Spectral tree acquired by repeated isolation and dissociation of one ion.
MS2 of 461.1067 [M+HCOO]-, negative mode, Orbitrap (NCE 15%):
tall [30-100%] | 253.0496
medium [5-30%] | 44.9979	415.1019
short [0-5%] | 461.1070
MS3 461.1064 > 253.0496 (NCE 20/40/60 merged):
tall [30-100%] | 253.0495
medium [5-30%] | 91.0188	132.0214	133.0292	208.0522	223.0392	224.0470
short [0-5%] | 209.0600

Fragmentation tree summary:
C22H21O11- -(C7H12O7)-> C15H9O4-
{"formula": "C21H20O9", "class": "Isoflavonoid O-glycosides", "np_class": "Shikimates and Phenylpropanoids / Isoflavonoids / Isoflavones", "smiles": "O=c1c(-c2ccc(O)cc2)coc2cc(OC3OC(CO)C(O)C(O)C3O)ccc12", "name": "Daidzin"}
